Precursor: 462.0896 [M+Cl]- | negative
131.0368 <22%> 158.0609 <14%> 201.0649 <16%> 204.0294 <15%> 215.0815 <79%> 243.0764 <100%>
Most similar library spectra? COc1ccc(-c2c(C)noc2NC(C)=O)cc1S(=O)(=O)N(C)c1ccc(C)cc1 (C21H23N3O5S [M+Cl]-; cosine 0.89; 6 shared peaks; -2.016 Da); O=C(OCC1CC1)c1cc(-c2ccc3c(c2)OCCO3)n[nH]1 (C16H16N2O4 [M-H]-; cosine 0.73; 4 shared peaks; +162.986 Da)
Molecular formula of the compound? C21H21N3O5S
Formula, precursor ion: C21H21ClN3O5S-
Peak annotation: 243.0764 C13H11N2O3-; 215.0815 C12H11N2O2-; 158.0609 C10H8NO-
To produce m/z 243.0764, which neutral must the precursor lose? C8H10ClNO2S
Top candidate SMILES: COc1ccc(-c2c(C)noc2NC(C)=O)cc1S(=O)(=O)N1CCc2ccccc21
What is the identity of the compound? N-{4-[3-(2,3-DIHYDRO-1H-INDOLE-1-SULFONYL)-4-METHOXYPHENYL]-3-METHYL-1,2-OXAZOL-5-YL}ACETAMIDE
Instrument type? Orbitrap ID-X
Energy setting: NCE 60
